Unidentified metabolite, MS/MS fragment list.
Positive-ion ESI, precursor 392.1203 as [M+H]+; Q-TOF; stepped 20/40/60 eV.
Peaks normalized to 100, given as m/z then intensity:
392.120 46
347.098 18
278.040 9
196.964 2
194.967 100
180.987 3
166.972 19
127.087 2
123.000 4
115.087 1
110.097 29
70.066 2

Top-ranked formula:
C19H22ClN3O2S
Compound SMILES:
c1ccc2sc(C(=O)N3CCC(N4CCCC4C(N)=O)CC3)cc2c1Cl
Identify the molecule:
1-[1-(4-chloro-1-benzothiophene-2-carbonyl)piperidin-4-yl]pyrrolidine-2-carboxamide
